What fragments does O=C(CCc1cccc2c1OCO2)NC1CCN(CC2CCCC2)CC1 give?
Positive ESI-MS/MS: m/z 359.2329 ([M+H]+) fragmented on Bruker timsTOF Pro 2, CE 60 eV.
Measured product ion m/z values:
70.066:3[C4H8N+] 77.039:9[C6H5+] 79.054:6[C6H7+] 81.070:3[C6H9+] 82.066:3[C5H8N+] 83.086:9[C6H11+] 84.082:20[C5H10N+] 91.055:11[C7H7+] 98.097:63[C6H12N+] 105.034:4[C7H5O+] 119.050:8[C8H7O+] 135.045:100[C8H7O2+] 149.061:10[C9H9O2+] 164.144:3[C11H18N+] 166.160:32[C11H20N+]
